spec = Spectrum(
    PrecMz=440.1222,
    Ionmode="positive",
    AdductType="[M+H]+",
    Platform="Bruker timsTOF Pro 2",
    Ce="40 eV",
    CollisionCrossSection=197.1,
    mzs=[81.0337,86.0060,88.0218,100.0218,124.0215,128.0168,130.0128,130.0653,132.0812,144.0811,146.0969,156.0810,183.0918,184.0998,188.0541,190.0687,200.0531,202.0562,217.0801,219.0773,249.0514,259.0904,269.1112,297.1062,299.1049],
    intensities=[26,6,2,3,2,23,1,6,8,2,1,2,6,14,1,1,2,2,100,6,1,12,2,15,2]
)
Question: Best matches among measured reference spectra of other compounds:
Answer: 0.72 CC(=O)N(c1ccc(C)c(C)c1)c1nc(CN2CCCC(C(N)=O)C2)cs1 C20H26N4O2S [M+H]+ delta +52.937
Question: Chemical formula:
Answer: C21H21N5O2S2
Question: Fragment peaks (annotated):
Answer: 259.0904 C14H15N2OS+; 217.0801 C12H13N2S+; 81.0337 C5H5O+
Question: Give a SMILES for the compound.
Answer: CCc1ccccc1N(C(C)=O)c1nc(CSc2nncn2Cc2ccco2)cs1
